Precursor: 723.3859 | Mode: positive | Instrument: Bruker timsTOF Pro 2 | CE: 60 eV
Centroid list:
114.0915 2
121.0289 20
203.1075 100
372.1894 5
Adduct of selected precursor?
[2M+H]+
From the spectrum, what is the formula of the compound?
C20H27NO5
Q: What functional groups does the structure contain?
carboxylic acid, amide, benzene ring
Structural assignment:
O=C(O)CN(C(=O)c1cccc(OC2CCCCC2)c1)C1CCOCC1
